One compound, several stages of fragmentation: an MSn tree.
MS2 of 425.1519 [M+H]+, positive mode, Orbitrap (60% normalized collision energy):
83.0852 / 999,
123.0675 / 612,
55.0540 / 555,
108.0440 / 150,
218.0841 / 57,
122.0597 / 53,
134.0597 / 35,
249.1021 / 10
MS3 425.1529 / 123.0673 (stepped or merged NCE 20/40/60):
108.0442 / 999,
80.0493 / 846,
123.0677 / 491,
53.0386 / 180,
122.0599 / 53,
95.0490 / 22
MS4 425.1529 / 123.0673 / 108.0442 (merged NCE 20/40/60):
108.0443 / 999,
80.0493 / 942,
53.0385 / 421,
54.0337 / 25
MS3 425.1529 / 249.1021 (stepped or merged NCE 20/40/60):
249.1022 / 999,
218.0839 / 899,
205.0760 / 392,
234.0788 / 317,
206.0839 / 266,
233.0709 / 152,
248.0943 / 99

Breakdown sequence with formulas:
C23H25N2O4S+, minus C16H16NO3S gives C7H9NO+, minus CH3 gives C6H6NO+
Formula	C23H24N2O4S
Smiles	COc1ccc(N(C(=O)C2CCCCC2)S(=O)(=O)c2cccc3cccnc23)cc1
